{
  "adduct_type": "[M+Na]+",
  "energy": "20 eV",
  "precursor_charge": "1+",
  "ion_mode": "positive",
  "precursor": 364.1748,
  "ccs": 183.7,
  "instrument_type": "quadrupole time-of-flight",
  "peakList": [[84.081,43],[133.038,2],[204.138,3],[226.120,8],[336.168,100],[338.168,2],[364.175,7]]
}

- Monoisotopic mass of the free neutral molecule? 341.1852
- Elemental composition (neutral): C18H23N5O2
- What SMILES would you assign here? C#CCCC1(CCC(=O)N2CCCCC2c2noc(C3CC3)n2)N=N1
- Library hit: 3-[3-(but-3-yn-1-yl)-3H-diazirin-3-yl]-1-[2-(5-cyclopropyl-1,2,4-oxadiazol-3-yl)piperidin-1-yl]propan-1-one
